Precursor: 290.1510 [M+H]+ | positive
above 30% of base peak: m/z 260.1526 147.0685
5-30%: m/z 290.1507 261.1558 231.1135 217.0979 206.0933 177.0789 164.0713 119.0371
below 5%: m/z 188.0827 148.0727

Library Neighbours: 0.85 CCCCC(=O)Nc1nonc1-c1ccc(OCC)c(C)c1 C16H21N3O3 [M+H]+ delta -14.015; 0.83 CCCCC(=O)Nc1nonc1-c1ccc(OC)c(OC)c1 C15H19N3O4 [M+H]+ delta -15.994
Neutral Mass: 289.1426
Formula: C15H19N3O3
Precursor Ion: C15H20N3O3+
Fragments: 206.0933 C10H12N3O2+, 188.0827 C10H10N3O+
Groups: amide; benzene ring
Smiles: n1onc(NC(=O)CC(C)C)c1-c1ccc(OCC)cc1
Name: N-[4-(4-ethoxyphenyl)-1,2,5-oxadiazol-3-yl]-3-methylbutanamide
Instrument: Bruker timsTOF Pro 2
Collision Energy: 20 eV
Ccs: 171.3
